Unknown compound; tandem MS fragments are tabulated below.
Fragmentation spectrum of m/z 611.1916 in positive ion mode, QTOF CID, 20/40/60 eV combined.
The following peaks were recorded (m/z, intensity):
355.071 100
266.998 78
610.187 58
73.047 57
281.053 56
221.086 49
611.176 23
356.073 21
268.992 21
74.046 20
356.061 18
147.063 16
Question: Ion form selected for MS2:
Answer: [2M+H]+
Question: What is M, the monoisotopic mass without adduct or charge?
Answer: 305.0931
Question: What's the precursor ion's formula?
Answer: C30H33Cl2N6O4+
Question: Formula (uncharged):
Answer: C15H16ClN3O2
Question: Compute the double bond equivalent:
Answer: 9
Question: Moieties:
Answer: amide; pyridine; aryl chloride
Question: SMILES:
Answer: O=C(NC1CCCOC1c1ccncc1)c1cc(Cl)c[nH]1
